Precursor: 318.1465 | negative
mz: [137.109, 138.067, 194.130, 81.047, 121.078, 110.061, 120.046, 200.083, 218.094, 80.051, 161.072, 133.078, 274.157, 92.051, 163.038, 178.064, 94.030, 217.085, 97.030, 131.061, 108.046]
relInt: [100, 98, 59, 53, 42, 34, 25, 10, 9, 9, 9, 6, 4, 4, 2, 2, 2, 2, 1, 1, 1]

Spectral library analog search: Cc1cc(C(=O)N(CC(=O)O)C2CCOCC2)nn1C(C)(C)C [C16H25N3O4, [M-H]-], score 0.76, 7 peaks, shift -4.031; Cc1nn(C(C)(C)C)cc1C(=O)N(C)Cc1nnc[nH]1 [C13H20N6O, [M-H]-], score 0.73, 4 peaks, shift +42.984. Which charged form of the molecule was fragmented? [M-H]-. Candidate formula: C16H21N3O4. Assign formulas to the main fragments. 200.083 C11H10N3O-, 194.130 C10H16N3O-, 138.067 C6H8N3O-, 137.109 C8H13N2-, 121.078 C7H9N2-, 120.046 C7H6NO-, 110.061 C6H8NO-, 81.047 C4H5N2-. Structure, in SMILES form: C(=O)(c1cc(C)n(C(C)(C)C)n1)N(C)Cc1ccc(C(=O)O)o1. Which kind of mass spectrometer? Bruker timsTOF Pro 2. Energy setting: 40 eV. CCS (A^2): 175.4.
